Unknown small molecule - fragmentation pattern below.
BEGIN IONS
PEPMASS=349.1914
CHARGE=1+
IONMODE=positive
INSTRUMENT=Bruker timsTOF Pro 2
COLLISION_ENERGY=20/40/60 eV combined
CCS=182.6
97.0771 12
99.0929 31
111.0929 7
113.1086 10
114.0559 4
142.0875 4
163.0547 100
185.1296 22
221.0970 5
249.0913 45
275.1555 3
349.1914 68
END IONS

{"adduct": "[M+H]+", "fragments": "249.0913 C9H17N2O4S+; 185.1296 C9H17N2O2+; 113.1086 C6H13N2+; 99.0929 C5H11N2+; 97.0771 C5H9N2+", "formula": "C14H28N4O4S", "smiles": "N1(S(=O)(=O)N2CCN(C(C)C(=O)OCC)CC2)CCN(C)CC1"}
